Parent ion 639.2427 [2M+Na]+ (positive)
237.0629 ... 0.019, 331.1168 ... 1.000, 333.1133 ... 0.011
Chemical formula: C17H16N4O2
Key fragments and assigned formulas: 331.1168 C17H16N4NaO2+
Which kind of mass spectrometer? Bruker timsTOF Pro 2
Which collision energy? 40 eV
Collision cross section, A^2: 242.9
